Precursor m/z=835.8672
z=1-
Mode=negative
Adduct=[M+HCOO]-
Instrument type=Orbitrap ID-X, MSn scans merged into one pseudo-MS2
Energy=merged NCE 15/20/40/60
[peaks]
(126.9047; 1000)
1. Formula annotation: C18H24I3N3O8
2. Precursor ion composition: C19H25I3N3O10-
3. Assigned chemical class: Benzene and substituted derivatives / Benzoic acids and derivatives
4. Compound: ioxilan
5. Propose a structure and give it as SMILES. CC(=O)N(CC(O)CO)c1c(I)c(C(=O)NCCO)c(I)c(C(=O)NCC(O)CO)c1I
